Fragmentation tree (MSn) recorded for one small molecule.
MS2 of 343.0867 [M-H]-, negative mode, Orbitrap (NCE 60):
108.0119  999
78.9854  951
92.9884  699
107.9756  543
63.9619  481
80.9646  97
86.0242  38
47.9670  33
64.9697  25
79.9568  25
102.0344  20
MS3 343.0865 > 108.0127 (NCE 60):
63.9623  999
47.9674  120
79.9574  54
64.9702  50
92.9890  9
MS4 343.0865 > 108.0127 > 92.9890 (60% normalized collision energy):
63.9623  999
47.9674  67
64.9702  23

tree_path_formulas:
C16H15N4O3S- -(C14H9N3O)-> C2H6NO2S- -(CH3)-> CH3NO2S-
Question: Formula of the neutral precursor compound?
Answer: C16H16N4O3S
Question: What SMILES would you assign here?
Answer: c1cccc2cnn(-c3ccc(NC(=O)CS(=O)(=O)NC)cc3)c12
